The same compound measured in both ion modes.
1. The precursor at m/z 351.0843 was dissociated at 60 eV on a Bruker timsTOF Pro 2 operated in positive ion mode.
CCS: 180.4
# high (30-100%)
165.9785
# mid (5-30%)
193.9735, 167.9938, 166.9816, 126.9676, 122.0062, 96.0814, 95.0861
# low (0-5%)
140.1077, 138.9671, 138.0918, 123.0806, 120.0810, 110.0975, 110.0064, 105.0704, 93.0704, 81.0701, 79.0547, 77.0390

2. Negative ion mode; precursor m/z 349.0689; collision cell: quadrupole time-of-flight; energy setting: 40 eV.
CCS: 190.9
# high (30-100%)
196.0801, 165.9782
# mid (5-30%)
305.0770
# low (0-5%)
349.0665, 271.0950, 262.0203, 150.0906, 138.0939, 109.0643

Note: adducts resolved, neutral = 350.0770 from 351.0843 as [M+H]+, 350.0762 from 349.0689 as [M-H]-.
formula: C16H18N2O3S2
fragments: from the [M+H]+ precursor, 193.9735 C8H4NOS2+; 167.9938 C7H6NS2+; 165.9785 C7H4NS2+; 96.0814 C6H10N+; 95.0861 C7H11+
smiles: O=C(O)CCC1CCCN(C(=O)c2cnc(-c3ccsc3)s2)C1
